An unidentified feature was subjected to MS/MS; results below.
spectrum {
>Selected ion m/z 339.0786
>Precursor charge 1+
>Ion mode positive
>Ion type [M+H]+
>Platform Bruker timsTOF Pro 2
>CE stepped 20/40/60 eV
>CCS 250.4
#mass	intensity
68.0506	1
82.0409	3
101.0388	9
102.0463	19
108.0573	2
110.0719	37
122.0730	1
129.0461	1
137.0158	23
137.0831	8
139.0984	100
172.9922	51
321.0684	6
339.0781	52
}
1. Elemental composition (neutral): C15H16Cl2N4O
2. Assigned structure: CC(C(=O)N1CCC(c2nnc[nH]2)C1)c1ccc(Cl)c(Cl)c1
